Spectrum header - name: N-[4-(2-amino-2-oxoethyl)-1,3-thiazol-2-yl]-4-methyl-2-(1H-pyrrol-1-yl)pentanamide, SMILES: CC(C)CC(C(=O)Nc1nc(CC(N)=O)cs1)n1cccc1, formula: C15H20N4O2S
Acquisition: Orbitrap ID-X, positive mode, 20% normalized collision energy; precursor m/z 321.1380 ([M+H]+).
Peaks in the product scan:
80.0489 5
136.1116 34
151.0748 53
158.0377 18
226.1007 29
248.1212 28
276.1162 8
304.1115 13
321.1379 100
